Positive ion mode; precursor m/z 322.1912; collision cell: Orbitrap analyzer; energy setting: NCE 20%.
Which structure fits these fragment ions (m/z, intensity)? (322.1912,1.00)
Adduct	[M+H]+
Candidate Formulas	C20H23N3O (-0.6 ppm), C12H27N5O3S (+1.4 ppm), C15H23F4N3 (+3.5 ppm), C17H24FN3O2 (-4.1 ppm), C13H20FN9 (+4.2 ppm); 8 CHNOPSFCl formulas within 5 ppm
Formula	C20H23N3O
Precursor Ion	C20H24N3O+
